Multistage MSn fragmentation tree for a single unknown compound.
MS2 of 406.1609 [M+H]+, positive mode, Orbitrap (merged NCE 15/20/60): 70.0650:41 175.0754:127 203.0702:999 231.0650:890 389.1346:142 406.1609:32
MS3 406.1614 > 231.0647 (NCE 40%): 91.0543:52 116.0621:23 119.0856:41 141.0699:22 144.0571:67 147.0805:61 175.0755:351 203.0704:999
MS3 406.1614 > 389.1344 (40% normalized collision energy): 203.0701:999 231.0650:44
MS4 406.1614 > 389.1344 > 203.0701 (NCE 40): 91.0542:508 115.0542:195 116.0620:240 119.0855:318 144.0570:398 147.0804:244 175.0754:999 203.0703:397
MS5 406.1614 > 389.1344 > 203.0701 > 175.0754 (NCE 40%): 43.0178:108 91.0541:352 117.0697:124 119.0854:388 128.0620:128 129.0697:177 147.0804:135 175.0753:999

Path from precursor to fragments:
C19H24N3O7+ -(C6H13N3O3)-> C13H11O4+
C19H24N3O7+ -(H3N)-> C19H21N2O7+ -(C7H10N2O4)-> C12H11O3+ -(CO)-> C11H11O2+
1. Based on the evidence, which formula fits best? C19H23N3O7
2. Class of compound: Amino acids, peptides, and analogues
3. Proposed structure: c1(C)cc(O)c2c(C)c(CC(=O)NC(CCCNC(N)=O)C(=O)O)c(=O)oc2c1
4. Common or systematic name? EiM07-28518
